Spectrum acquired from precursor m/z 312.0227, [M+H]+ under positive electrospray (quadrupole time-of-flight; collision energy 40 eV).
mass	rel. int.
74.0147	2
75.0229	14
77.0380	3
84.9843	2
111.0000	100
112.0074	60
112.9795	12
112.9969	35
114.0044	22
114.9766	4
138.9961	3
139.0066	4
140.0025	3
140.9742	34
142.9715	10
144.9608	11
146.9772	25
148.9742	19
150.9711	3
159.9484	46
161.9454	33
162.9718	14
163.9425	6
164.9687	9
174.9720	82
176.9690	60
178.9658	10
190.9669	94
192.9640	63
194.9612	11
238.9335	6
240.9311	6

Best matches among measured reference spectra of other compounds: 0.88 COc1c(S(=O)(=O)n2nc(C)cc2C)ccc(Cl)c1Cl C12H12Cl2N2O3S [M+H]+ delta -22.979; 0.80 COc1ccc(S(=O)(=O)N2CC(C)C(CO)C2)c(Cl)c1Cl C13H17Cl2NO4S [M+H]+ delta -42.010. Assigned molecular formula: C11H15Cl2NO3S. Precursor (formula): C11H16Cl2NO3S+. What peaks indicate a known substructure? 77.0380 = phenyl. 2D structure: COc1cc(Cl)c(S(=O)(=O)NCC(C)C)cc1Cl.
